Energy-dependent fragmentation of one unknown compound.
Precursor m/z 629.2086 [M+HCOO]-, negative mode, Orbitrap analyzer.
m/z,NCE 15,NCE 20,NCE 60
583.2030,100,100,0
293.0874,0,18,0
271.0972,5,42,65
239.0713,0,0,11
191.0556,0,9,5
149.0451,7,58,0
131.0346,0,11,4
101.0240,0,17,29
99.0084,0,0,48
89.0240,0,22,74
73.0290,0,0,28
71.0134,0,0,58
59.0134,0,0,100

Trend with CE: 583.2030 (C27H35O14-) dominant early, 59.0134 (C2H3O2-) dominant late.
What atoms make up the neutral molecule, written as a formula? C27H36O14
Name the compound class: Benzopyrans
Compound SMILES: COc1c2c(cc3oc(C)cc(=O)c13)OC(C(C)(C)OC1OC(COC3OCC(O)(CO)C3O)C(O)C(O)C1O)C2
